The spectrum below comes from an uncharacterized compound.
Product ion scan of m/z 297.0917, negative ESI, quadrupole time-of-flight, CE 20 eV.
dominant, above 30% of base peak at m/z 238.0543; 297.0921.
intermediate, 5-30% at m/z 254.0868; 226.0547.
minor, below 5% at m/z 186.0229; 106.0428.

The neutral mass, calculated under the [M-H]- assumption, is 297.0917 + 1.0073 = 298.0990 Da.
46 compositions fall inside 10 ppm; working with C13H18N2O4S (+0.8 ppm; RDBE 6).
Annotated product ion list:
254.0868 C12H16NO3S-, loss of isocyanic acid (CHNO)
238.0543 C11H12NO3S-, loss of C2H5NO
226.0547 C10H12NO3S-, loss of C3H5NO
Top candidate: 2-[1-(4-methoxybenzenesulfonamido)cyclobutyl]acetamide, C13H18N2O4S, SMILES c1cc(S(=O)(=O)NC2(CC(N)=O)CCC2)ccc1OC
